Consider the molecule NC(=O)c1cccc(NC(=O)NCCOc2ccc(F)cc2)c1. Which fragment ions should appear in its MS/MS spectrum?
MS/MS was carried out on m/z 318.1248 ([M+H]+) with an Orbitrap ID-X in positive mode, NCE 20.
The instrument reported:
44.0495 23 C2H6N+
156.0818 100 C8H11FNO+
189.0659 5 C10H9N2O2+
206.0926 16 C10H12N3O2+
301.0986 11 C16H14FN2O3+
